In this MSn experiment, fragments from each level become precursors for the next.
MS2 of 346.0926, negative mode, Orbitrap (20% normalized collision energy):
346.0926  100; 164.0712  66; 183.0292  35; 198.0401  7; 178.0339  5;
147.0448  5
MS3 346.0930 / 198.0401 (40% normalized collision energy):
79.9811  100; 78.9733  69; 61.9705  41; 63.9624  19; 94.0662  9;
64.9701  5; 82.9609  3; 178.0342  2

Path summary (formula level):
C15H18F2NO4S-, minus C9H8O2 gives C6H10F2NO2S-
{"adduct": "[M-H]-", "formula": "C15H19F2NO4S", "smiles": "O=C(O)C(Cc1ccccc1)NS(=O)(=O)CC1CCCC1(F)F"}
